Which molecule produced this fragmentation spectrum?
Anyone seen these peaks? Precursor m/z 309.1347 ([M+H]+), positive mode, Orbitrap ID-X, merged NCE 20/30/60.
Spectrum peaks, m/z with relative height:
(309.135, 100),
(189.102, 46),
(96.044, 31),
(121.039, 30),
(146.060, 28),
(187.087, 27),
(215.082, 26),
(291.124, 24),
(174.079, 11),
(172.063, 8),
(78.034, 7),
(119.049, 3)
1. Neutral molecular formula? C17H16N4O2
2. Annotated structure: COc1ccc(-c2cc(C(=O)Nc3ccccn3)n(C)n2)cc1
3. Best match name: EiM08-38451
